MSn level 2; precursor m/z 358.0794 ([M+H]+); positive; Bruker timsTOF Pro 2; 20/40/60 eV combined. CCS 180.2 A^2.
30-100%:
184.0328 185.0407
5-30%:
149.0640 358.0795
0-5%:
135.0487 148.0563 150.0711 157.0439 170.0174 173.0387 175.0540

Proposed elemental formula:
C15H17ClFN3O2S
Compound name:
6-chloro-8-fluoro-1-{[1-(propan-2-yl)-1H-imidazol-4-yl]sulfonyl}-1,2,3,4-tetrahydroquinoline
Report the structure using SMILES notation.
CC(C)n1cnc(S(=O)(=O)N2CCCc3cc(Cl)cc(F)c32)c1
